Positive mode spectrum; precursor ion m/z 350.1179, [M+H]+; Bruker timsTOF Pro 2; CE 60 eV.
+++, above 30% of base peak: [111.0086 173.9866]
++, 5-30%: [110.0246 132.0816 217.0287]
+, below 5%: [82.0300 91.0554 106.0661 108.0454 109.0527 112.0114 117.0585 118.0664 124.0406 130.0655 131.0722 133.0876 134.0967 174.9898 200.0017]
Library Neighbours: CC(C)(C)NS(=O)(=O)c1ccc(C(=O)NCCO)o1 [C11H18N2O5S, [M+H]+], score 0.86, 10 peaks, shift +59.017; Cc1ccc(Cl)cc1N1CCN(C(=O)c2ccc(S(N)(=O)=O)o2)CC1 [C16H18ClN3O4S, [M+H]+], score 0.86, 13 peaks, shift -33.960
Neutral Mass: 349.1096
Formula: C16H19N3O4S
Groups: amide; aniline nitrogen; sulfonamide; benzene ring; furan
Smiles: NS(=O)(=O)c1ccc(C(=O)NCCN2CCCc3ccccc32)o1
